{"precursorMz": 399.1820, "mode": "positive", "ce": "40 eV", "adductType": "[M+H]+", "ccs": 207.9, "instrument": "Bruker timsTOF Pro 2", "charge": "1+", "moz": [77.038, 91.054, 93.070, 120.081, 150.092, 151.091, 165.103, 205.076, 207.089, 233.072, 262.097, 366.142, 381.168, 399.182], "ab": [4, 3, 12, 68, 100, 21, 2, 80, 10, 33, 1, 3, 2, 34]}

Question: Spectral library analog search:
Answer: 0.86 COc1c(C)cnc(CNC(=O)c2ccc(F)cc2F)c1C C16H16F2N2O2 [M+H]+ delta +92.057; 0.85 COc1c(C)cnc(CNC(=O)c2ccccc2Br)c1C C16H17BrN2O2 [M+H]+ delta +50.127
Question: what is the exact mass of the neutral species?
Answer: 398.1743
Question: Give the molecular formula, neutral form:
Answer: C24H22N4O2
Question: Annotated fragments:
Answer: 205.076 C14H9N2+; 150.092 C9H12NO+; 120.081 C8H10N+
Question: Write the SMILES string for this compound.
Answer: COc1c(C)cnc(CNC(=O)c2cc(-c3ccncc3)nc3ccccc23)c1C
